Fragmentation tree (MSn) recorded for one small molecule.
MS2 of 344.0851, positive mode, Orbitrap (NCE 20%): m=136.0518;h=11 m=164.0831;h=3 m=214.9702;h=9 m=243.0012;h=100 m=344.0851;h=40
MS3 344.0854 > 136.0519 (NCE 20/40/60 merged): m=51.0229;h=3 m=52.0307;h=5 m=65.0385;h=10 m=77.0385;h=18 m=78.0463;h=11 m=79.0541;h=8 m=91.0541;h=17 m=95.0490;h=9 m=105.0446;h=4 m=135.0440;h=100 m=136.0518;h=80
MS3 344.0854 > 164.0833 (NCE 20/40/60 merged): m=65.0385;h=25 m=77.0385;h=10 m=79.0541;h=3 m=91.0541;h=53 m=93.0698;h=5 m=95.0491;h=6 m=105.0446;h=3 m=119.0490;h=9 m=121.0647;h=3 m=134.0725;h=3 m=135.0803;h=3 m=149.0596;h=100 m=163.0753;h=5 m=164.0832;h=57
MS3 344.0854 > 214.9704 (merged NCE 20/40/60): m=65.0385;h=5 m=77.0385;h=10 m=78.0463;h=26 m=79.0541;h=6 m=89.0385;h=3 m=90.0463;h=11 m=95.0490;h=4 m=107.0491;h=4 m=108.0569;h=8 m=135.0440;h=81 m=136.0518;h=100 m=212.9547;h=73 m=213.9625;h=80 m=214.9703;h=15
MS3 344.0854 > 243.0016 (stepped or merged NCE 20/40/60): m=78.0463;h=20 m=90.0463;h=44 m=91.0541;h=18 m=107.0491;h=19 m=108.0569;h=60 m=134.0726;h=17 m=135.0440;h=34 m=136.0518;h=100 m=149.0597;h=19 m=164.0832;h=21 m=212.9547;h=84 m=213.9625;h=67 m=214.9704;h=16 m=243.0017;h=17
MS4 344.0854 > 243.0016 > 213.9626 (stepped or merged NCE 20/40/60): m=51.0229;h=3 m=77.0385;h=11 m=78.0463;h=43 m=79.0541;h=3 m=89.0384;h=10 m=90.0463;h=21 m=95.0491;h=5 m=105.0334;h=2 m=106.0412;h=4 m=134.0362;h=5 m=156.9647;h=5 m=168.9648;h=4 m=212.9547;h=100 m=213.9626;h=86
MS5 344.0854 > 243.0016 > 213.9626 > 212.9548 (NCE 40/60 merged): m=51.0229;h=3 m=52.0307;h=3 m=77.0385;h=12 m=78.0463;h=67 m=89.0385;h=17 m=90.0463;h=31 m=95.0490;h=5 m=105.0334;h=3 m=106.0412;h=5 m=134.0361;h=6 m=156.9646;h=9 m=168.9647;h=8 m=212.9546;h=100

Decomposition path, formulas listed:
C15H23BrNO3+ -(C5H11BrNO)-> C10H12O2+
C15H23BrNO3+ -(C7H15NO)-> C8H8BrO2+
C15H23BrNO3+ -(C5H11NO)-> C10H12BrO2+ -(C2H5)-> C8H7BrO2+ -(H)-> C8H6BrO2+
Q: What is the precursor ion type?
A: [M+H]+
Q: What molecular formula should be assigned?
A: C15H22BrNO3
Q: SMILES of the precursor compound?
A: CCOc1c(CNCC2CCCO2)cc(Br)cc1OC
